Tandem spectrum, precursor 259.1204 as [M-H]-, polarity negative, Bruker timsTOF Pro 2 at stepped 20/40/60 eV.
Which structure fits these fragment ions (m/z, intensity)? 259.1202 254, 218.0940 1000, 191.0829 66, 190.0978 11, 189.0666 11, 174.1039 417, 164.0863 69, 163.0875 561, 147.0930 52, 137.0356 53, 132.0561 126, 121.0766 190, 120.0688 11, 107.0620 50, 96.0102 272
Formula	C13H16N4O2
Smiles	Cc1cc(CNC(=O)c2cc(C3CC3)n(C)n2)on1
